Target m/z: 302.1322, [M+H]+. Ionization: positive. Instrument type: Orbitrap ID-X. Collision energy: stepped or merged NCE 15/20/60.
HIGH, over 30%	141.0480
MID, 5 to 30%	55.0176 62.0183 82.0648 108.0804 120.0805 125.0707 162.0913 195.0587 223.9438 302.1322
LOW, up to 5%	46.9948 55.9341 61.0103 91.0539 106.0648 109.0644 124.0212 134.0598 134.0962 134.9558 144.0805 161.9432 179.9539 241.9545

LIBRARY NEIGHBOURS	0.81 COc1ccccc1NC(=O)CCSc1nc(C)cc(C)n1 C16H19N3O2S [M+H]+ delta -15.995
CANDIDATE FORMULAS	C16H19N3OS (+0.1 ppm), C8H21ClFN7S (-0.8 ppm), C11H22F2NO4P (-1.8 ppm), C13H17F2N3O3 (+3.7 ppm), C11H19F4N3S (+4.5 ppm); 13 CHNOPSFCl formulas within 5 ppm
FORMULA	C16H19N3OS
FRAGMENTS	195.0587 C9H11N2OS+; 162.0913 C10H12NO+; 141.0480 C6H9N2S+; 124.0212 C6H6NS+; 120.0805 C8H10N+; 108.0804 C7H10N+; 62.0183 C2H6S+; 55.0176 C3H3O+
RDBE	9
SMILES	Cc1cccc(NC(=O)CCSc2nc(C)cc(C)n2)c1
